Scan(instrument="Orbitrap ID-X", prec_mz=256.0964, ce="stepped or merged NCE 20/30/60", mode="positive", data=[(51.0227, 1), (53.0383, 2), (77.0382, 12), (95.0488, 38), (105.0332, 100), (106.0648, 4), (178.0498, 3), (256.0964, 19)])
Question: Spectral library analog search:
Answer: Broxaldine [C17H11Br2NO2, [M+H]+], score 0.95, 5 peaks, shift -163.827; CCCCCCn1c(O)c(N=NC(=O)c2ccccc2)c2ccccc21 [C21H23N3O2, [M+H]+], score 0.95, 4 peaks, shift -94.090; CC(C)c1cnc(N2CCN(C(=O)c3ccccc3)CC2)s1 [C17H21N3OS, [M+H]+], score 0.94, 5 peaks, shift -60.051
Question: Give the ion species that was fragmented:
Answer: [M+H]+
Question: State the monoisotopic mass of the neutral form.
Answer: 255.0895
Question: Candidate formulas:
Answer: C7H17N3O5S (+0.9 ppm), C15H13NO3 (-1.6 ppm), C10H14ClN5O (+1.7 ppm), C6H15FN5O3P (-2.1 ppm), C8H10FN7O2 (+4.4 ppm); 12 CHNOPSFCl formulas within 5 ppm
Question: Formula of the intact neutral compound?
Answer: C15H13NO3
Question: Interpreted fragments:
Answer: 106.0648 C7H8N+, 105.0332 C7H5O+, 77.0382 C6H5+
Question: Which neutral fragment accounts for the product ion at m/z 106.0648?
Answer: C8H6O3
Question: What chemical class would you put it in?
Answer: Organic oxygen compounds > Organooxygen compounds > Carbonyl compounds
Question: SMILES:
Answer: O=C(c1ccccc1)c1ccc2n1CCC2C(=O)O
Question: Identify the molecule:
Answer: Ketorolac
